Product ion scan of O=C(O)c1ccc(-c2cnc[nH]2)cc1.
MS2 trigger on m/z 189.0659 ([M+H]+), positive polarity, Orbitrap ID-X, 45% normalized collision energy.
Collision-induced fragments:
mass/charge | abundance | Annotation
:--- | :--- | :---
91.054 | 65 | 
95.049 | 2 | C6H7O+
103.005 | 3 | 
104.049 | 3 | 
113.034 | 5 | 
116.049 | 15 | 
117.057 | 14 | 
118.065 | 100 | 
134.060 | 7 | 
142.052 | 3 | C9H6N2+
143.037 | 3 | 
143.060 | 16 | C9H7N2+
144.044 | 5 | 
144.068 | 3 | C9H8N2+
145.076 | 34 | C9H9N2+
171.055 | 11 | C10H7N2O+
189.066 | 36 | C10H9N2O2+
